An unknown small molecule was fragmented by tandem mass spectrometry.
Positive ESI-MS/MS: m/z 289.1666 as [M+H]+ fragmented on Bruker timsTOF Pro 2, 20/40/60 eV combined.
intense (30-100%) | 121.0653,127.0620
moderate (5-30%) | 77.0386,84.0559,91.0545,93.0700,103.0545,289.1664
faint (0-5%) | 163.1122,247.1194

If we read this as [M+H]+, the neutral should be 289.1666 - 1.0073 = 288.1593 Da.
Taking C15H20N4O2 from the 15 candidates at 10 ppm (+2.4 ppm error, RDBE 8).
Main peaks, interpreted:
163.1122 C11H15O+, loss of C4H6N4O
127.0620 C4H7N4O+, loss of C11H14O
121.0653 C8H9O+, loss of C7H12N4O
103.0545 C8H7+, loss of C7H14N4O2
93.0700 C7H9+, loss of C8H12N4O2
91.0545 C7H7+, loss of C8H14N4O2; benzyl/tropylium
84.0559 C3H6N3+, loss of C12H15NO2
77.0386 C6H5+, loss of C9H16N4O2; phenyl
So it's CC(C)Oc1ccc(C(C)NC(=O)c2cnnn2C)cc1, which fits C15H20N4O2.
